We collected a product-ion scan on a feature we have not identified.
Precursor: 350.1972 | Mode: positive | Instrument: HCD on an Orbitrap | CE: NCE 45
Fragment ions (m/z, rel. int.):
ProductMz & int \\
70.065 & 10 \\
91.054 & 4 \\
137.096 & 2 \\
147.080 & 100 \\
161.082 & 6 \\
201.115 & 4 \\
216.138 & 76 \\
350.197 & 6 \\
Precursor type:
[M+H]+
Which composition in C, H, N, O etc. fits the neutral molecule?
C20H23N5O
Substructure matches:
amide; aniline nitrogen; benzene ring; pyridine; piperazine
Write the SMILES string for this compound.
c1cc(C(C)C)ccc1C(=O)N1CCN(c2cccc3nncn23)CC1
Compound:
1-[4-(propan-2-yl)benzoyl]-4-{[1,2,4]triazolo[4,3-a]pyridin-5-yl}piperazine
